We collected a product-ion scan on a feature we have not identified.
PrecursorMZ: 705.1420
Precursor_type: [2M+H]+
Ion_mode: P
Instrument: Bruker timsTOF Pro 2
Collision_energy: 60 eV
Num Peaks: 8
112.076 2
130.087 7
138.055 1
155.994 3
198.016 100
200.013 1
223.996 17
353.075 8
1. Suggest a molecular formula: C14H16N4O3S2
2. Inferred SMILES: Cc1ccsc1-c1nsc(NC(=O)NC2CCC(C(=O)O)C2)n1
